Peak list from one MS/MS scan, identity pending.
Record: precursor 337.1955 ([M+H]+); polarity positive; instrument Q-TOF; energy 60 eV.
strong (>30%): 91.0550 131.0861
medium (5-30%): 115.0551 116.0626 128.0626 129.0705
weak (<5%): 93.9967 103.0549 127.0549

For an [M+H]+ ion, the uncharged species has mass 337.1955 - 1.0073 = 336.1882 Da.
formula_candidates=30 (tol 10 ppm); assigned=C18H28N2O2S; error=+3.2 ppm; rdbe=6
Assigned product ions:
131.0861 C10H11+, loss of C8H18N2O2S
129.0705 C10H9+, loss of C8H20N2O2S
116.0626 C9H8+, loss of C9H21N2O2S
115.0551 C9H7+, loss of C9H22N2O2S
91.0550 C7H7+, loss of C11H22N2O2S; benzyl/tropylium
So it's CN(C1CCCCC1)S(=O)(=O)N(C)C1CCc2ccccc2C1, which fits C18H28N2O2S.
